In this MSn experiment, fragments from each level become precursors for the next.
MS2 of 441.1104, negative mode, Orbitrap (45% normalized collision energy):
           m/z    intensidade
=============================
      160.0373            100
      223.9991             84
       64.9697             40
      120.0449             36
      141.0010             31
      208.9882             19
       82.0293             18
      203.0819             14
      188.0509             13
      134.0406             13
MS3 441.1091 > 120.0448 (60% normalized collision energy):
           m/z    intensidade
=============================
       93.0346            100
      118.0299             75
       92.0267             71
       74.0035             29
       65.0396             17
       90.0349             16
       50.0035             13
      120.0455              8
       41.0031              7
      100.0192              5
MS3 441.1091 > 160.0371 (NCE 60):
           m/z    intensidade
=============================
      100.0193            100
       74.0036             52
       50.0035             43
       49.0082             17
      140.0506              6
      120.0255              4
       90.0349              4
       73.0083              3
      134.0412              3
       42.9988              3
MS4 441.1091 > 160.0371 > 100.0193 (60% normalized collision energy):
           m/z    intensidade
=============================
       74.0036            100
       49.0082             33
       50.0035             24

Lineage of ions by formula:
C20H20F3N2O4S- -(C13H14F3NO3S)-> C7H6NO-
Anyone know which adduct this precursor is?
[M-H]-
What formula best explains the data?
C20H21F3N2O4S
Annotated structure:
CCOc1ccc(N2CC(CNS(=O)(=O)c3ccccc3C(F)(F)F)CC2=O)cc1
